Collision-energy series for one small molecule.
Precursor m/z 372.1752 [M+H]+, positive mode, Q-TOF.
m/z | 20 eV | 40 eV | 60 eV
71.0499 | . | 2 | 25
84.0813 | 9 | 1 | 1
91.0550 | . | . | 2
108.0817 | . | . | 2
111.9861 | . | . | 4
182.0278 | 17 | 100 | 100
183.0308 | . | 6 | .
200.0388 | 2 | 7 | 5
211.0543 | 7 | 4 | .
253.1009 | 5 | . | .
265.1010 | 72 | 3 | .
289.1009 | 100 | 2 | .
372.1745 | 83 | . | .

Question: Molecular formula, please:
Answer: C20H25N3O2S
Question: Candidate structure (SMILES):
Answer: Cc1cccc(NC2CCN(C(=O)c3csc(C4CCCO4)n3)CC2)c1
